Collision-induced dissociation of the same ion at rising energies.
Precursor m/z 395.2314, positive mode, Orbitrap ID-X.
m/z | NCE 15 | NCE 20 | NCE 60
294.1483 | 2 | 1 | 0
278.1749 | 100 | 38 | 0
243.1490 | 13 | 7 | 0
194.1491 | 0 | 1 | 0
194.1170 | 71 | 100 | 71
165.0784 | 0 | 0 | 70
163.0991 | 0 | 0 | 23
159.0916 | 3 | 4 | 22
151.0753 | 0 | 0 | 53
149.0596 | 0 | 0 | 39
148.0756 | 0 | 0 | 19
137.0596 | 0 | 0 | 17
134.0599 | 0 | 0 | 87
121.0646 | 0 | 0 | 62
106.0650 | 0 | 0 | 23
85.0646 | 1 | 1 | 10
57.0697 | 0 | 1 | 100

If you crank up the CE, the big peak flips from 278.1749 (C16H24NO3+) to 57.0697 (C4H9+).
- Precursor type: [M+H]+
- Note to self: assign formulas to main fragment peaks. 278.1749 C16H24NO3+; 243.1490 C15H19N2O+; 194.1170 C11H16NO2+; 163.0991 C10H13NO+; 159.0916 C10H11N2+; 151.0753 C9H11O2+; 149.0596 C9H9O2+; 137.0596 C8H9O2+
- Empirical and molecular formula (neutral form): C24H30N2O3
- Connectivity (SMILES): C(C)Oc1ccc(C(CNC(=O)CC(C)C)c2c[nH]c3ccccc23)cc1OC
